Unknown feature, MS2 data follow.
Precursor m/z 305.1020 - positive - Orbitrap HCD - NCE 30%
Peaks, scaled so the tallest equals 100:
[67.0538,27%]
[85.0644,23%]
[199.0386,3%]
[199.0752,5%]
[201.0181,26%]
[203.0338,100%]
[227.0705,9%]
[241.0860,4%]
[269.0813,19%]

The [M+H]+ assignment implies a neutral mass of 305.1020 - 1.0073 = 304.0947 Da.
Considering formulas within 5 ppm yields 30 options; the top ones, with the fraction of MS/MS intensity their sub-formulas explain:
C16H16O6 +0.1 ppm, 91%
C10H17N4O5P +3.5 ppm, 88%
C8H19F2N4O2PS +4.2 ppm, 89%
Rather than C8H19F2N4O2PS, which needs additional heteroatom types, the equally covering C16H16O6 is selected (+0.1 ppm, RDBE 9).
Identify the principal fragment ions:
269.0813 C16H13O4+, loss of two waters (H4O2)
203.0338 C11H7O4+, loss of C5H10O2
201.0181 C11H5O4+, loss of C5H12O2
85.0644 C5H9O+, loss of C11H8O5
67.0538 C5H7+, loss of C11H10O6
It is Heraclenol, C16H16O6; SMILES string CC(C)(O)C(O)COc1c2occc2cc2ccc(=O)oc12.
Biosynthetic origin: Shikimates and Phenylpropanoids; Coumarins; Furocoumarins
In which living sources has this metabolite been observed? Skimmia laureola, Rhadinothamnus rudis, Metrodorea flavida, Decatropis bicolor and 7 more
